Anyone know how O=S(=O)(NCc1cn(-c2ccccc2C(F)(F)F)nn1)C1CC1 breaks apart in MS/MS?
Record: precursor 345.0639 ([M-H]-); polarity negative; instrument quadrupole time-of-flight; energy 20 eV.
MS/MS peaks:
TALL: 184.0382,120.0126 [C3H6NO2S-] | MEDIUM: 105.0016 [C3H5O2S-],317.0587
CCS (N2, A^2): 179.6
